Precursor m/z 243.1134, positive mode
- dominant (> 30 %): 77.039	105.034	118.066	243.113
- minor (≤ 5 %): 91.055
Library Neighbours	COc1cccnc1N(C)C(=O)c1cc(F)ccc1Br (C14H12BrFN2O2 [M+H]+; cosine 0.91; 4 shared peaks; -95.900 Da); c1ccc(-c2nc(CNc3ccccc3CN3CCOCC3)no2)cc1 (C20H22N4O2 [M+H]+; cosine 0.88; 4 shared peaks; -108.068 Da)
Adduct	[M+H]+
Candidate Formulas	C6H16ClFN6O (+1.3 ppm), C8H20Cl2N4 (-1.6 ppm), C14H14N2O2 (+2.5 ppm), C9H15ClN6 (+6.0 ppm), C8H16F2N2O4 (-7.0 ppm); 17 CHNOPSFCl formulas within 10 ppm
Formula	C14H14N2O2
Fragments	118.066 C8H8N+; 105.034 C7H5O+; 77.039 C6H5+
Diagnostic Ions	105.034 = benzoyl, 77.039 = phenyl
Groups	amide, methoxy, benzene ring, pyridine
Smiles	COc1cccc(N(C)C(=O)c2ccccc2)n1
Instrument	Bruker timsTOF Pro 2
Collision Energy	stepped 20/40/60 eV
Ccs	151.7
